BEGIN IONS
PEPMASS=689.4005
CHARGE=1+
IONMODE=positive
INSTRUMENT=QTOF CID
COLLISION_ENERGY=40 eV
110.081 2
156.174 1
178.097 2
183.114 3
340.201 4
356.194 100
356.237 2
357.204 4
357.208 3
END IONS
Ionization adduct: [2M+Na]+. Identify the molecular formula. C18H27N3O3. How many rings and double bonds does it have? 7. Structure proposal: CC(c1ccco1)N(C(=O)NCC1CN2CCCC2CO1)C1CC1. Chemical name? 1-cyclopropyl-1-[1-(furan-2-yl)ethyl]-3-({hexahydro-1H-pyrrolo[2,1-c][1,4]oxazin-3-yl}methyl)urea.
